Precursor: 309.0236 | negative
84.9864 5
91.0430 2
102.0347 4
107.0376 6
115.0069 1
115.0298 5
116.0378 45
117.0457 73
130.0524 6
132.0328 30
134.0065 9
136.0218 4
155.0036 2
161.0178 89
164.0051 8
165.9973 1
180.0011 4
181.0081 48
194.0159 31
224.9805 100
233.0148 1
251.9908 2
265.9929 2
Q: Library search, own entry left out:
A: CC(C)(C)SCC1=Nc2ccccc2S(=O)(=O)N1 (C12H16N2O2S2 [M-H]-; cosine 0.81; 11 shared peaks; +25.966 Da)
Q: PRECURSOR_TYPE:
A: [M-H]-
Q: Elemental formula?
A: C10H10N6O2S2
Q: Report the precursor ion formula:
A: C10H9N6O2S2-
Q: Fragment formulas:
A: 224.9805 C8H5N2O2S2-; 181.0081 C7H5N2O2S-; 161.0178 C8H5N2S-; 117.0457 C7H5N2-; 116.0378 C7H4N2-
Q: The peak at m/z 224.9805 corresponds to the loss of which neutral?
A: C2H4N4
Q: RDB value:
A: 9
Q: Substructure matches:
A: sulfonamide; thioether; benzene ring
Q: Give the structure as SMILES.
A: Cn1nnnc1SCC1=Nc2ccccc2S(=O)(=O)N1
Q: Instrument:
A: Bruker timsTOF Pro 2
Q: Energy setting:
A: 40 eV
Q: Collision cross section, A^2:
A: 160.9
